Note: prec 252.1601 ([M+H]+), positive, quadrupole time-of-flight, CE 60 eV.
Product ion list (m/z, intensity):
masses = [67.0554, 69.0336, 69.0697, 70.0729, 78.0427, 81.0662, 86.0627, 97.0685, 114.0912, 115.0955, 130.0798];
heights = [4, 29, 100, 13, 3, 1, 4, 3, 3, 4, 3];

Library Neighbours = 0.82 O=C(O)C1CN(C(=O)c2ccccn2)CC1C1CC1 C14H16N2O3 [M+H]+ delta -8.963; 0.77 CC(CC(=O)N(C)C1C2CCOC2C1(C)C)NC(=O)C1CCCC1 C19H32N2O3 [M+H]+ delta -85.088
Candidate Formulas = C14H21NO3 (+2.7 ppm), C9H22ClN5O (+6.1 ppm), C8H22N5O2P (+6.8 ppm); 8 CHNOPSFCl formulas within 10 ppm
Formula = C14H21NO3
Smiles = C#CCCOC(=O)CC(C)NC(=O)C1CCCC1
Name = but-3-yn-1-yl 3-(cyclopentylformamido)butanoate
